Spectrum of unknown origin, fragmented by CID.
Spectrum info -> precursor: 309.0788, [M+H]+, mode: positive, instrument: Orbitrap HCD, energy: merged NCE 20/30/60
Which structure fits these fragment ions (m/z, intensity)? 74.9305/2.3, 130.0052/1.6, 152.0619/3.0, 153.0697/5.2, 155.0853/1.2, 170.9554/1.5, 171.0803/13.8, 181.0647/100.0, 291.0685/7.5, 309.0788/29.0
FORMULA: C18H13ClN2O
SMILES: O=C(Nc1ccc(Cl)cn1)c1ccc2c3c(cccc13)CC2
